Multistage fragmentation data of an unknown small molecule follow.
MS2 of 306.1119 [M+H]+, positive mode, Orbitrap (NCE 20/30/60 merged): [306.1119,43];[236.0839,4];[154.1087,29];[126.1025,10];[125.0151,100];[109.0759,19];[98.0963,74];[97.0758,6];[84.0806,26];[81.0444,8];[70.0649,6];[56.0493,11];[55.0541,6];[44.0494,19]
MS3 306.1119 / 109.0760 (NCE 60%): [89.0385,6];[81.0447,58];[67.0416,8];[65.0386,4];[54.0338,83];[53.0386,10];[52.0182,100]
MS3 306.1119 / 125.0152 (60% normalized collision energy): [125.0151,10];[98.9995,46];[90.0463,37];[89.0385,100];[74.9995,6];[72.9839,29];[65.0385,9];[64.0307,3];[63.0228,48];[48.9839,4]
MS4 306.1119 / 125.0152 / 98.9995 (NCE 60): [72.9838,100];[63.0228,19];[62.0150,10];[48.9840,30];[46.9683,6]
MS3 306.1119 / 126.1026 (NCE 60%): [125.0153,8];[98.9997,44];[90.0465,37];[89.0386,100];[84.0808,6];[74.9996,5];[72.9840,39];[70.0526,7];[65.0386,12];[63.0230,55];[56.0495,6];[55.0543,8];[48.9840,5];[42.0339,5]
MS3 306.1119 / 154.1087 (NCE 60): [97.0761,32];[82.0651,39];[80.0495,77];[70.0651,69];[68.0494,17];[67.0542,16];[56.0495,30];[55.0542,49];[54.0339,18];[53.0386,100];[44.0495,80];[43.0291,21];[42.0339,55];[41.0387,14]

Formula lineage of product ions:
C14H17ClN5O+, minus C7H11N5O gives C7H6Cl+, minus C2H2 gives C5H4Cl+
C14H17ClN5O+, minus C8H5ClO gives C6H12N5+
Q: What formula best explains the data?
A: C14H16ClN5O
Q: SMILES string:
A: C(=O)(Cc1cccc(Cl)c1)N1CCCC(c2nn[nH]n2)C1
